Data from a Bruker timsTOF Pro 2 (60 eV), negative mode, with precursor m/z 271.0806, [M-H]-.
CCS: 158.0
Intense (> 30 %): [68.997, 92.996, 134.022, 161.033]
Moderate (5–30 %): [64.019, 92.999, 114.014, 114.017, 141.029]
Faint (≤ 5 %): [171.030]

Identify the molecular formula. C11H11F3N4O. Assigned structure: N#CCCCNC(=O)Nc1cc(C(F)(F)F)ccn1. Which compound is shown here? 3-(3-cyanopropyl)-1-[4-(trifluoromethyl)pyridin-2-yl]urea.
